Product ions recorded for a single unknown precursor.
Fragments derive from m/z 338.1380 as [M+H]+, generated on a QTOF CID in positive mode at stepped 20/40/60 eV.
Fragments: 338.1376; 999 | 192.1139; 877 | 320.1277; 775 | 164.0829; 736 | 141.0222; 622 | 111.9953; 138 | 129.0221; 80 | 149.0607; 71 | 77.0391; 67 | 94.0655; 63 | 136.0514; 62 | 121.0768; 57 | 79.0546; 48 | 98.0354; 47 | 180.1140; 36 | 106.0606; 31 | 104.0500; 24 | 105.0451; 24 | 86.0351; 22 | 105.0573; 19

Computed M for [M+H]+: 338.1380 - 1.0073 = 337.1307
Taking C15H20ClN5O2 from the 57 candidates at 10 ppm (+0.5 ppm error, RDBE 8).
Proposed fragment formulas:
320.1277 C15H19ClN5O+, loss of water (H2O)
192.1139 C10H14N3O+, loss of C5H7ClN2O
141.0222 C6H6ClN2+, loss of C9H15N3O2
129.0221 C5H6ClN2+, loss of C10H15N3O2
111.9953 C5H3ClN+, loss of C10H18N4O2
Interpreted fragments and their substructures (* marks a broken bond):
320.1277 *C1CC(c2n[nH]c(=O)n2CC)CC1CNc1ncccc1Cl
192.1139 *CC1CC(c2n[nH]c(=O)n2CC)CC1*
141.0222 *CNc1ncccc1Cl
129.0221 *Nc1ncccc1Cl
Confirmed: c1ccnc(NCC2CC(c3n[nH]c(=O)n3CC)CC2O)c1Cl (C15H20ClN5O2).
